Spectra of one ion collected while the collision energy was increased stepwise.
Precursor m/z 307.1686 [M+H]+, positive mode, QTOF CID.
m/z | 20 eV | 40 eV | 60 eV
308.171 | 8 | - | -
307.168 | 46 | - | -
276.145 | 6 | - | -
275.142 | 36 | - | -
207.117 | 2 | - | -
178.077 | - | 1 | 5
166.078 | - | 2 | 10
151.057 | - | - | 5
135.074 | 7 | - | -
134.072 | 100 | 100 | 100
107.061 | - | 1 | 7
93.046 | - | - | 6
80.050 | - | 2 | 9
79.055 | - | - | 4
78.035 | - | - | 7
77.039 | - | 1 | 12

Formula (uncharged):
C14H19FN6O
Propose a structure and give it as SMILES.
CCc1ncnc(NC2CCc3nc(COC)nn3C2)c1F
Identified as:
6-ethyl-5-fluoro-N-[2-(methoxymethyl)-5H,6H,7H,8H-[1,2,4]triazolo[1,5-a]pyridin-6-yl]pyrimidin-4-amine
